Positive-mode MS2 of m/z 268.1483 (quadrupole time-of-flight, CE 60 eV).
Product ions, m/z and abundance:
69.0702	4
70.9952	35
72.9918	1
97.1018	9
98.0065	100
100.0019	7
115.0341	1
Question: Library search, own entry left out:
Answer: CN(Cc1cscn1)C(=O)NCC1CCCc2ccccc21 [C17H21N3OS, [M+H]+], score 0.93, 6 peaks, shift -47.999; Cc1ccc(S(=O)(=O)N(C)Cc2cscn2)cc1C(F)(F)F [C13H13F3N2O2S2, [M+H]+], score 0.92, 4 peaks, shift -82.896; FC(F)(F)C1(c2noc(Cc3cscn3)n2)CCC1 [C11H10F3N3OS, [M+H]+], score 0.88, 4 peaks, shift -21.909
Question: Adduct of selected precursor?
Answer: [M+H]+
Question: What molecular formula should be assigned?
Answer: C13H21N3OS
Question: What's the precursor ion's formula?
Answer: C13H22N3OS+
Question: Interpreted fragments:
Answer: 98.0065 C4H4NS+, 97.1018 C7H13+, 69.0702 C5H9+
Question: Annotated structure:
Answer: CN(C(=O)NCc1cscn1)C1CCCCCC1
